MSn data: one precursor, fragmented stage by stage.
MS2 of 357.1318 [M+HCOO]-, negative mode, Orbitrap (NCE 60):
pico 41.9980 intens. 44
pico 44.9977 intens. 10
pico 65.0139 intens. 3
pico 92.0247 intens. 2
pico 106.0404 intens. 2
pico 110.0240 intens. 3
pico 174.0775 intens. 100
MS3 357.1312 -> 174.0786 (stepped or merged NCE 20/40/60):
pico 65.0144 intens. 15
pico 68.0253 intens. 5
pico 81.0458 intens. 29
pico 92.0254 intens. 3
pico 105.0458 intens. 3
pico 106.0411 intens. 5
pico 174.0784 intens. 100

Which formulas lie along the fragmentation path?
C16H17N6O4- -(C8H9NO4)-> C8H8N5-
Formula: C15H16N6O2
Smiles: Cc1nccn1-c1cc(NCCNC(=O)c2ccco2)ncn1
